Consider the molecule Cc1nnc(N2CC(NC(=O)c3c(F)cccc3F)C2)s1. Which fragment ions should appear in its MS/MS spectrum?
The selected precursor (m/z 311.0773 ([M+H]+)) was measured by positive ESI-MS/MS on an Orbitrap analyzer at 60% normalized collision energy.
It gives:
{42.0337, 7} C2H4N+,{54.0336, 15} C3H4N+,{58.9947, 4},{59.9900, 3},{67.0413, 6} C4H5N+,{69.0444, 10} C3H5N2+,{71.9899, 12},{86.0055, 26}
{95.0601, 8},{99.0008, 19} C3H3N2S+,{113.0165, 19} C4H5N2S+,{116.0274, 8} C3H6N3S+,{127.0350, 6},{128.0275, 12} C4H6N3S+,{133.0446, 6},{140.0304, 12} C7H4F2N+
{141.0144, 100} C7H3F2O+,{153.0508, 6},{154.0434, 31} C6H8N3S+,{166.0463, 4} C9H6F2N+
